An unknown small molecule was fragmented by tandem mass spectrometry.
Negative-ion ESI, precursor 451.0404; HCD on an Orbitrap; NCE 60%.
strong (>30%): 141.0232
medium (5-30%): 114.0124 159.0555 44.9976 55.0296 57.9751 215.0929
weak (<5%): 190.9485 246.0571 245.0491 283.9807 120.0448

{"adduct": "[M+HCOO]-", "formula": "C18H16Cl2N4OS", "smiles": "Cn1c(CNC(=O)c2ccccc2)nnc1SCc1ccc(Cl)c(Cl)c1", "name": "N-({5-[(3,4-dichlorobenzyl)sulfanyl]-4-methyl-4H-1,2,4-triazol-3-yl}methyl)benzamide"}
